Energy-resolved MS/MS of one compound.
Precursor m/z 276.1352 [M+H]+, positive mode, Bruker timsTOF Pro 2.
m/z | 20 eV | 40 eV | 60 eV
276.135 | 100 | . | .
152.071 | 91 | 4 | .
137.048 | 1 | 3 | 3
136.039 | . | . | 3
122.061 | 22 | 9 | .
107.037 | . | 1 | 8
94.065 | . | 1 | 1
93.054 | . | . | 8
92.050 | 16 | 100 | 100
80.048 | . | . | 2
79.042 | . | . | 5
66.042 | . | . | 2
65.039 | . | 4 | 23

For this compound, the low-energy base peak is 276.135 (C14H18N3O3+) and the high-energy base peak is 92.050 (C6H6N+).
Which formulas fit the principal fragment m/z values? 152.071 C8H10NO2+, 122.061 C7H8NO+, 92.050 C6H6N+
Best-fit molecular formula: C14H17N3O3
Can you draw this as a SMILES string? COc1ccnc(Cn2cnc(C)c(C)c2=O)c1OC
